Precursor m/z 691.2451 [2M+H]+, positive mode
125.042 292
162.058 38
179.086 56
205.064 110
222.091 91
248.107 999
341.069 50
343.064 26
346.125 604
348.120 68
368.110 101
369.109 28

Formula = C14H23N3O3S2
Fragments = 346.125 C14H24N3O3S2+; 205.064 C7H13N2O3S+; 162.058 C6H12NO2S+; 125.042 C7H9S+
Rdbe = 5
Smiles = Cc1ccc(C(C)NC(=O)NC2CCCN(S(C)(=O)=O)C2)s1
Instrument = Bruker timsTOF Pro 2
Collision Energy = stepped 20/40/60 eV
Ccs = 251.4
